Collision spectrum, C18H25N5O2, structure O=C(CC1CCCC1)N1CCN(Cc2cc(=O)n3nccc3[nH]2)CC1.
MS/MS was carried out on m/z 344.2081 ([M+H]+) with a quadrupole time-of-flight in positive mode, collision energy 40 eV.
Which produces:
- > 30 %: 234.136 [C11H16N5O+]	191.094 [C9H11N4O+]
- 5–30 %: 216.125 [C11H14N5+]	206.141 [C10H16N5+]	180.139 [C11H18NO+]	154.123 [C9H16NO+]	148.051 [C7H6N3O+]	134.071	123.056 [C6H7N2O+]	120.056 [C6H6N3+]	99.092 [C5H11N2+]	87.092 [C4H11N2+]	84.069 [C4H8N2+]	83.086 [C6H11+]
- ≤ 5 %: 151.087 [C8H11N2O+]	124.087
